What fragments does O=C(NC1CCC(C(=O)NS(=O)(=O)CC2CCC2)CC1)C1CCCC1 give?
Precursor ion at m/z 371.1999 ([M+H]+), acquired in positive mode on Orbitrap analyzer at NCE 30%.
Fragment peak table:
strong (>30%): 69.070 [C5H9+] 126.091 [C7H12NO+]
medium (5-30%): 97.064 [C6H9O+] 275.143 [C12H23N2O3S+]
weak (<5%): 257.132 [C12H21N2O2S+] 258.116 [C12H20NO3S+]
